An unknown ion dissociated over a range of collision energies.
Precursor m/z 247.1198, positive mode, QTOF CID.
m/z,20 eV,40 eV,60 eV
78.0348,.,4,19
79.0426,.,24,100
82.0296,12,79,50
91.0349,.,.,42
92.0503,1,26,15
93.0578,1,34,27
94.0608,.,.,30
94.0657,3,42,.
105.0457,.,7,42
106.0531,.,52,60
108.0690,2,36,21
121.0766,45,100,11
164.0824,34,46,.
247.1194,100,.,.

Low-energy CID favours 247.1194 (C12H15N4O2+), whereas high-energy CID favours 79.0426 (C5H5N+).
ADDUCT	[M+H]+
FRAGMENTS	164.0824 C8H10N3O+; 121.0766 C7H9N2+; 108.0690 C6H8N2+; 106.0531 C6H6N2+; 105.0457 C6H5N2+; 92.0503 C6H6N+; 82.0296 C4H4NO+; 79.0426 C5H5N+
FORMULA	C12H14N4O2
SMILES	CN(C)c1cccc(NC(=O)c2cc(C)no2)n1
